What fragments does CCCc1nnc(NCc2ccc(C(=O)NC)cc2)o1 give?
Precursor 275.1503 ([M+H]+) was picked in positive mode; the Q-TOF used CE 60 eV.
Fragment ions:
- TALL (>30%): 90.0469 120.0814
- MEDIUM (5-30%): 77.0387 78.0467 89.0388 91.0547 104.0502 105.0577 107.0498 118.0416 119.0736
- SHORT (<5%): 79.0543 92.0621 103.0555 118.0659
Ion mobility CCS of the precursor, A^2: 171.4
